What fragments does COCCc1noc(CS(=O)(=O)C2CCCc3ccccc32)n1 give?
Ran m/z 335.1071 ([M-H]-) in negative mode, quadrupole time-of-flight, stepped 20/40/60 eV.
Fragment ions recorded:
strong (>30%): 204.0212 [C6H8N2O4S-] 335.1080 [C16H19N2O4S-] 95.0254 [C4H3N2O-]
medium (5-30%): 140.0583 [C6H8N2O2-] 141.0665 [C6H9N2O2-] 97.0048
weak (<5%): 188.9967 [C5H5N2O4S-] 118.9674
